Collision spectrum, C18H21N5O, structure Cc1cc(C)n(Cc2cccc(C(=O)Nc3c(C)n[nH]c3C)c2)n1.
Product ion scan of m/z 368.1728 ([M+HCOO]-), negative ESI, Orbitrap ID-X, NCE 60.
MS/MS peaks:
# weak (up to 5%)
41.9981 [CNO-] / 144.0448 / 185.1078 [C12H13N2-]
# strong (over 30%)
44.9977 / 95.0610 [C5H7N2-] / 136.0510 [C6H6N3O-]
